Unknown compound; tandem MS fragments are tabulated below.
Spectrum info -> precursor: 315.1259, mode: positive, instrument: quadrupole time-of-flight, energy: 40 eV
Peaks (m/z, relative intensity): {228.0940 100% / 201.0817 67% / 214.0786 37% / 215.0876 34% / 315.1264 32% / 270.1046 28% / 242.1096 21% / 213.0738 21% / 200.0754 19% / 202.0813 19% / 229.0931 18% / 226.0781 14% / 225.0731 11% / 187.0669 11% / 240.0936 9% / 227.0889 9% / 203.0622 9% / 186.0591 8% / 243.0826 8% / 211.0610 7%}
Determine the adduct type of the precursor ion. [M+H]+. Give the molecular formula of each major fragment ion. 228.0940 C13H11FN3+; 214.0786 C12H9FN3+; 201.0817 C12H10FN2+. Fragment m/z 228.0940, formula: C13H11FN3+. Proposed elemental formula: C16H15FN4O2. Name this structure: 4-(3-cyano-6-fluoro-8-methylquinolin-4-yl)morpholine-2-carboxamide. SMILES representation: Cc1cc(F)cc2c(N3CCOC(C(N)=O)C3)c(C#N)cnc12.
